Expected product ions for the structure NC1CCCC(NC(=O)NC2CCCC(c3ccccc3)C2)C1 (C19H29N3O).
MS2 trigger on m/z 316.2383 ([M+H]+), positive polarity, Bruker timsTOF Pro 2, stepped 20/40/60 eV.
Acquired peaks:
major: 91.0547 [C7H7+], 141.1030 [C7H13N2O+], 176.1442 [C12H18N+]
moderate: 79.0552 [C6H7+], 81.0707 [C6H9+], 98.0971 [C6H12N+], 115.1236 [C6H15N2+], 159.1175 [C12H15+]
